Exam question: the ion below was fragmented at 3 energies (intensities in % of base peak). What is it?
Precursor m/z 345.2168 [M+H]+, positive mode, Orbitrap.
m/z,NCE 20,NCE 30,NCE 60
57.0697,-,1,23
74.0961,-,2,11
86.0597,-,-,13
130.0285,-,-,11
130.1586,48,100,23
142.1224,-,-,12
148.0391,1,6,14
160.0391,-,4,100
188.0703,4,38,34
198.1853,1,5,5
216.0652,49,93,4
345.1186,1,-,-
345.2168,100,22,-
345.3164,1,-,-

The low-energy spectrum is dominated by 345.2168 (C20H29N2O3+), the high-energy spectrum by 160.0391 (C9H6NO2+).
fragments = 216.0652 C12H10NO3+, 188.0703 C11H10NO2+, 160.0391 C9H6NO2+, 148.0391 C8H6NO2+, 142.1224 C8H16NO+, 130.1586 C8H20N+, 130.0285 C8H4NO+, 86.0597 C4H8NO+
formula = C20H28N2O3
smiles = CC(C)CN(CC(C)C)C(=O)CCCN1C(=O)c2ccccc2C1=O
